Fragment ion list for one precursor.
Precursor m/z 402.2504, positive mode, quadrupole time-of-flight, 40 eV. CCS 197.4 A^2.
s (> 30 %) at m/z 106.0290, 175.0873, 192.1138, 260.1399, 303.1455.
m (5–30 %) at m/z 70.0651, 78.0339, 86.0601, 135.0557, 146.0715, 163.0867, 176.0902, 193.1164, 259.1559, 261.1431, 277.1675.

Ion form [M+H]+; neutral M computed as 402.2504 - 1.0073 = 401.2431.
Within 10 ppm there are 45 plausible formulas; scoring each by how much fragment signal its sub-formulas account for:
C21H31N5O3 +1.1 ppm, 98%
C15H32N9O2P +3.7 ppm, 86%
C19H30F3N5O +7.2 ppm, 93%
C16H29F2N9O -7.9 ppm, 88%
Formula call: C21H31N5O3 | +1.1 ppm | RDBE 9
Reading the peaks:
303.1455 C15H19N4O3+, loss of C6H13N
260.1399 C14H18N3O2+, loss of C7H14N2O
192.1138 C10H14N3O+, loss of C11H18N2O2
175.0873 C10H11N2O+, loss of C11H21N3O2
106.0290 C6H4NO+, loss of C15H28N4O2
78.0339 C5H4N+, loss of C16H28N4O3
70.0651 C4H8N+, loss of C17H24N4O3; pyrrolinium (proline/pyrrolidine immonium)
Note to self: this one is O=C(CCCNC(=O)NC1CCCCC1)NC1CCN(C(=O)c2ccccn2)C1, C21H31N5O3.
Caveat: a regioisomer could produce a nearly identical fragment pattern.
